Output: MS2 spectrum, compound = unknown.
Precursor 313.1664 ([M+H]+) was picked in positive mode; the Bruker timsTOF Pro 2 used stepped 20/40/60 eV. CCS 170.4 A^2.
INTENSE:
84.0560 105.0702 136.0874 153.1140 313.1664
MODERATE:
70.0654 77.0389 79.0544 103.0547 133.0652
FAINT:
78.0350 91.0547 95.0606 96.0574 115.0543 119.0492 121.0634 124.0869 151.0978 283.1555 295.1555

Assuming [M+H]+, subtracting the adduct gives 313.1664 - 1.0073 = 312.1591 Da for the neutral.
Of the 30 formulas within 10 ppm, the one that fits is C17H20N4O2 (+1.6 ppm, RDBE 10).
Annotated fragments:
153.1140 C7H13N4+, loss of C10H8O2
136.0874 C7H10N3+, loss of C10H11NO2
133.0652 C9H9O+, loss of C8H12N4O
105.0702 C8H9+, loss of C9H12N4O2
103.0547 C8H7+, loss of C9H14N4O2
84.0560 C3H6N3+, loss of C14H15NO2
79.0544 C6H7+, loss of C11H14N4O2
77.0389 C6H5+, loss of C11H16N4O2; phenyl
70.0654 C4H8N+, loss of C13H13N3O2; pyrrolinium (proline/pyrrolidine immonium)
Identified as Cc1nc(C2CCCN2C(=O)C2COc3ccccc3C2)n[nH]1 (molecular formula C17H20N4O2).
